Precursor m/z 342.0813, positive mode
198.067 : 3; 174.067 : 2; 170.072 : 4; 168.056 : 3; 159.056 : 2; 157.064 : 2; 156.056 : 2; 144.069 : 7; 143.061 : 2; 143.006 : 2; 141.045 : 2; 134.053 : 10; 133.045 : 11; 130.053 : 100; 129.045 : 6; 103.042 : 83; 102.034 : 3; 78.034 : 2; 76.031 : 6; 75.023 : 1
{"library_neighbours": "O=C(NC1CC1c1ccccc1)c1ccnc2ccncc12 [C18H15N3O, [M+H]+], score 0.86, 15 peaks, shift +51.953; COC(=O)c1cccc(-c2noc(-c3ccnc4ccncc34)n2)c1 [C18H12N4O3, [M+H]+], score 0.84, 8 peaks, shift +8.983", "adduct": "[M+H]+", "neutral_mass": "341.0731", "formula": "C18H13ClFN3O", "smiles": "O=C(NC1CC1c1ccc(Cl)c(F)c1)c1ccnc2ccncc12", "instrument": "Bruker timsTOF Pro 2", "collision_energy": "60 eV", "ccs": "187.6"}
